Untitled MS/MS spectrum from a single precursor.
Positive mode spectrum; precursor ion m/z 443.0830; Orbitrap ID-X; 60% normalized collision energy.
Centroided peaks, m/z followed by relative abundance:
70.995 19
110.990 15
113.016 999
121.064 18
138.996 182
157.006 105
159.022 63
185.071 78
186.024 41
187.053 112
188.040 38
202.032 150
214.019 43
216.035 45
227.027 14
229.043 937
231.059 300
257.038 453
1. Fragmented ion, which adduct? [M+H]+
2. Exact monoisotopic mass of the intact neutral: 442.0769
3. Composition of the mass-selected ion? C20H19N4O4S2+
4. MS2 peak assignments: 257.038 C13H9N2O2S+, 231.059 C12H11N2OS+, 229.043 C12H9N2OS+, 138.996 C5H3N2OS+, 113.016 C4H5N2S+
5. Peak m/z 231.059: C12H11N2OS+
6. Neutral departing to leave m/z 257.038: C7H10N2O2S
7. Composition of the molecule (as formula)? C20H18N4O4S2
8. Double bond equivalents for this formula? 14
9. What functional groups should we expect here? ester; amide; methoxy; aniline nitrogen; benzene ring; pyridine; thiophene
10. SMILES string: CCOC(=O)Cc1csc(NC(=O)c2sc3nc4ccc(OC)cc4cc3c2N)n1
